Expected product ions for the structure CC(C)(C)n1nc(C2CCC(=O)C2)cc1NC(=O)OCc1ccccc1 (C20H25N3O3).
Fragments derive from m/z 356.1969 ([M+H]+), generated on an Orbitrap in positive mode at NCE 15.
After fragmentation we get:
91.0537 ... 30 C7H7+
256.1443 ... 18 C15H18N3O+
300.1344 ... 100 C16H18N3O3+
356.1970 ... 5 C20H26N3O3+
